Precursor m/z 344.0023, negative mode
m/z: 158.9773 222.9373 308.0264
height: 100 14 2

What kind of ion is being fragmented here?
[M-H]-
Uncharged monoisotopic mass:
345.0106
Possible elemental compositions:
C11H11N3O6S2 (+1.9 ppm), C13H13Cl2N3O2S (-2.8 ppm), C8H8Cl2F3N7O (-6.9 ppm), C6H15Cl2F2N5OS2 (+9.5 ppm), C16H11NO4S2 (-9.8 ppm); 116 CHNOPSFCl formulas within 10 ppm
What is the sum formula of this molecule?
C13H13Cl2N3O2S
MS2 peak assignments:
158.9773 C7H5Cl2-
Identify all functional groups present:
sulfone, benzene ring, aryl chloride
Enter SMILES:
O=S(=O)(Cc1nc(C2CC2)n[nH]1)Cc1c(Cl)cccc1Cl
Chemical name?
3-cyclopropyl-5-{[(2,6-dichlorophenyl)methanesulfonyl]methyl}-1H-1,2,4-triazole
Instrument:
Bruker timsTOF Pro 2
CE:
20/40/60 eV combined
CCS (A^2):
174.4
